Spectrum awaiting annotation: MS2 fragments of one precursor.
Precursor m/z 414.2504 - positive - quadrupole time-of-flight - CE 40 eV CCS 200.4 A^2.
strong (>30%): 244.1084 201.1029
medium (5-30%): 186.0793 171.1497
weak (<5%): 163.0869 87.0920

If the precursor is [M+H]+, then M = 414.2504 - 1.0073 = 413.2431 Da.
A 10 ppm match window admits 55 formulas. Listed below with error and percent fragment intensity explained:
C13H33FN9O3P +0.8 ppm, 99%
C22H31N5O3 +1.0 ppm, 100%
C20H33F2N5S +1.6 ppm, 100%
C17H37F2N5S2 -6.6 ppm, 99%
C20H30F3N5O +7.0 ppm, 100%
Fragment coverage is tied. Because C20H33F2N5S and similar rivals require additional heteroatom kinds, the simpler C22H31N5O3 is chosen (+1.0 ppm; RDBE 10).
Explained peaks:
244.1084 C13H14N3O2+, loss of C9H18N2O
201.1029 C12H13N2O+, loss of C10H19N3O2
171.1497 C9H19N2O+, loss of C13H13N3O2
ID: COc1cccc(C(NC(=O)N2CCN(CC3CCCO3)CC2)c2nccn2C)c1  FORMULA: C22H31N5O3
